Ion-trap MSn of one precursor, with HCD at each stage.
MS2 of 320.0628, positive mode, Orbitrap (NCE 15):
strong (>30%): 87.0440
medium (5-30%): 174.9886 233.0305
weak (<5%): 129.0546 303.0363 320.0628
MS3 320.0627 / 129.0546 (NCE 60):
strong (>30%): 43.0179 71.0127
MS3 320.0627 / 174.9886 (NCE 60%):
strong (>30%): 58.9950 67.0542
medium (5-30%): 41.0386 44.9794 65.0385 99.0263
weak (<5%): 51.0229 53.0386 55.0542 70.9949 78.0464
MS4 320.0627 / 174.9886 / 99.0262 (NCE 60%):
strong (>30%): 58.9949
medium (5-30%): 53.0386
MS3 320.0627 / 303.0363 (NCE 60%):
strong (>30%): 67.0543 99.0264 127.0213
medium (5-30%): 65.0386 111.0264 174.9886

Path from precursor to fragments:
C12H18NO5S2+, minus C6H9NO2S2 gives C6H9O3+
C12H18NO5S2+, minus C6H11NO3 gives C6H7O2S2+, minus CO2S gives C5H7S+
C12H18NO5S2+, minus H3N gives C12H15O5S2+
Adduct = [M+H]+
Formula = C12H17NO5S2
Smiles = Cc1cc(S(=O)(=O)NC(=O)CC2OCCCO2)sc1C
